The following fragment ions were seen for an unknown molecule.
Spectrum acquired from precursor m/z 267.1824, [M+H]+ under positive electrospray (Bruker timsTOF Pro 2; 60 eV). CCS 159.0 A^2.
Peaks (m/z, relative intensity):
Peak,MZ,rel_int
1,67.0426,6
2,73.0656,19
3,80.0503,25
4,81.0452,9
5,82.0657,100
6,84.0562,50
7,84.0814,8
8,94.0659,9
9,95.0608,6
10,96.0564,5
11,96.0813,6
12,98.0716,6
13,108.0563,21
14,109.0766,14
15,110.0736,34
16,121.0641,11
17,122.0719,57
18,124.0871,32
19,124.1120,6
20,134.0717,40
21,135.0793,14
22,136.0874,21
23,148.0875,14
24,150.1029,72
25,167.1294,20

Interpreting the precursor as [M+H]+ gives M = 267.1824 - 1.0073, i.e. 266.1751 Da.
Of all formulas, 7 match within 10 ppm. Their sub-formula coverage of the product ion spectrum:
C10H23FN4O3 -1.1 ppm, 4%
C11H27N2O3P -3.0 ppm, 17%
C13H22N4O2 +3.2 ppm, 98%
Since C13H22N4O2 explains more fragment intensity than any rival, it was chosen (+3.2 ppm, RDBE 5).
Here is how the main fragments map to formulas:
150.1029 C8H12N3+, loss of C5H11NO2
134.0717 C7H8N3+, loss of C6H15NO2
122.0719 C6H8N3+, loss of C7H15NO2
84.0562 C3H6N3+, loss of C10H17NO2
82.0657 C5H8N+, loss of C8H15N3O2
Substructure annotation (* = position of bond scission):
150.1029 *CCC(CC*)c1nncn1C
84.0562 *c1nncn1C
82.0657 *C1CCN(*)CC1
Verdict: CCC(OC)C(=O)N1CCC(c2nncn2C)CC1 (formula C13H22N4O2).
